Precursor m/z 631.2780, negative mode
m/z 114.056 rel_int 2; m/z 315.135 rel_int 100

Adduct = [2M-H]-
Formula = C17H20N2O4
Fragments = 315.135 C17H19N2O4-
Smiles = O=C(O)C1CCCN1C(=O)Cc1ccc(N2CCCC2=O)cc1
Instrument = Bruker timsTOF Pro 2
Collision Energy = 20 eV
Ccs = 237.9
